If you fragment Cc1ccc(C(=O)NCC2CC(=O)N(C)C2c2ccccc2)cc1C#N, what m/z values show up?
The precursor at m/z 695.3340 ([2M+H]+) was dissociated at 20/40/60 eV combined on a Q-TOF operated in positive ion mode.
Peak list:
30-100%: 176.107 [C11H14NO+],348.171 [C21H22N3O2+]
5-30%: 144.044 [C9H6NO+],188.105 [C12H14NO+]
0-5%: 91.053 [C7H7+],131.087 [C10H11+]
CCS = 265.6
